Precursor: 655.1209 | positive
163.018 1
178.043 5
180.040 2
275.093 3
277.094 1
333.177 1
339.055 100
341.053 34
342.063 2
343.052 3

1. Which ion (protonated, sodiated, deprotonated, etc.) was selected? [2M+Na]+
2. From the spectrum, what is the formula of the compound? C13H17ClN2O3S
3. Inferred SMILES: Cc1c(Cl)cccc1S(=O)(=O)NCC1(C)CCC(=O)N1
4. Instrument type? Bruker timsTOF Pro 2
5. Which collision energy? stepped 20/40/60 eV
6. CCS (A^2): 243.1
